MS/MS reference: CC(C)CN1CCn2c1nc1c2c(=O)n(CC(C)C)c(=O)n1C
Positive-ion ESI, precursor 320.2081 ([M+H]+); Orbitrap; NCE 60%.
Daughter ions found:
Intense, 30-100%: 137.0818	193.1446 [C10H17N4+]	264.1458 [C12H18N5O2+]. Moderate, 5-30%: 69.0444	125.1069	206.1161 [C10H14N4O+]	208.0828 [C8H10N5O2+]	221.1397 [C11H17N4O+].
